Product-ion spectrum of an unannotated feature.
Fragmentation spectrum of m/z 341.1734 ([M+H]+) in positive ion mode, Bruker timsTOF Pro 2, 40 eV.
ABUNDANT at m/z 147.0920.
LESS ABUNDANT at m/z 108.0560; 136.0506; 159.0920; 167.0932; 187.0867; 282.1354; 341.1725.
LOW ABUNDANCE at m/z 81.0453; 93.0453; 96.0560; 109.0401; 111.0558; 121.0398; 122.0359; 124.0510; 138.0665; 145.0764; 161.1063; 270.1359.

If [M+H]+ is correct, the neutral compound is 341.1734 - 1.0073 = 340.1661 Da.
Mass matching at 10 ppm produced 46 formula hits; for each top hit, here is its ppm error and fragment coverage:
C14H21FN6O3 +0.6 ppm, 91%
C15H25N4O3P -0.9 ppm, 93%
C17H20N6O2 +4.0 ppm, 96%
C14H24N6O2S -5.9 ppm, 91%
Fragment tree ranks C17H20N6O2 first (+4.0 ppm, RDBE 11).
Which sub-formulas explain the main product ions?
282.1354 C15H16N5O+, loss of C2H5NO
187.0867 C11H11N2O+, loss of C6H10N4O
167.0932 C7H11N4O+, loss of C10H10N2O
159.0920 C10H11N2+, loss of C7H10N4O2
147.0920 C9H11N2+, loss of C8H10N4O2
136.0506 C6H6N3O+, loss of C11H15N3O
108.0560 C5H6N3+, loss of C12H15N3O2
Observed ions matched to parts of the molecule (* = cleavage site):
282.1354 *Cn1cc(NC(=O)Cn2cnc3cc(C)c(C)cc32)cn1
187.0867 *C(=O)Cn1cnc2cc(C)c(C)cc21
159.0920 *Cn1cnc2cc(C)c(C)cc21
147.0920 *n1cnc2cc(C)c(C)cc21
The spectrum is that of 2-{4-[2-(5,6-dimethyl-1H-1,3-benzodiazol-1-yl)acetamido]-1H-pyrazol-1-yl}-N-methylacetamide, C17H20N6O2, SMILES Cc1cc2ncn(CC(=O)Nc3cnn(CC(=O)NC)c3)c2cc1C.
